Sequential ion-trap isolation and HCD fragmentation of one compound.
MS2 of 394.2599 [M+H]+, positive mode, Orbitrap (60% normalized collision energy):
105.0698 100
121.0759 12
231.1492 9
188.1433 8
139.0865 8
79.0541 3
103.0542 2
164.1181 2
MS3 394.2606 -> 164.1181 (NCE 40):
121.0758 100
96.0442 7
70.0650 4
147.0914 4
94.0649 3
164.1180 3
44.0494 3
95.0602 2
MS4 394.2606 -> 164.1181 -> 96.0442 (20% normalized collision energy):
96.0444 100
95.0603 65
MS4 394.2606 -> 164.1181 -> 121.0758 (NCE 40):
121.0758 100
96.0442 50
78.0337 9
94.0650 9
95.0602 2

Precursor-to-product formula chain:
C23H32N5O+ -(C14H18N2O)-> C9H14N3+ -(C2H5N)-> C7H9N2+
Q: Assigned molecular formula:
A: C23H31N5O
Q: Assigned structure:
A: c1cccc(N2CCN(C(=O)NC3CCN(CCc4ccccc4)CC3)CC2)n1
